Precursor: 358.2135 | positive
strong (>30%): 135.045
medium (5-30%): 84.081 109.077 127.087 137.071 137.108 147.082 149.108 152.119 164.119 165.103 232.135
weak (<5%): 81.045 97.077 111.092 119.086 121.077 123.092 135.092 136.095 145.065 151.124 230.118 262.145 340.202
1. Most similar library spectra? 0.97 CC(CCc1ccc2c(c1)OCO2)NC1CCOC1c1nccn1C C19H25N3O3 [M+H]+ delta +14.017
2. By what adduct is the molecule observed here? [M+H]+
3. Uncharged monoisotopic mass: 357.2052
4. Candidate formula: C20H27N3O3
5. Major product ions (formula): 165.103 C9H13N2O+; 164.119 C9H14N3+; 137.108 C8H13N2+; 135.045 C8H7O2+; 109.077 C6H9N2+
6. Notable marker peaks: 135.045 = methylenedioxybenzyl or methoxybenzoyl
7. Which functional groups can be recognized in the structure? secondary amine; benzene ring; imidazole
8. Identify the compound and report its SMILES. CCn1ccnc1C1OCCC1NC(C)CCc1ccc2c(c1)OCO2
9. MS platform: Bruker timsTOF Pro 2
10. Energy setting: 40 eV
11. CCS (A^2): 178.8
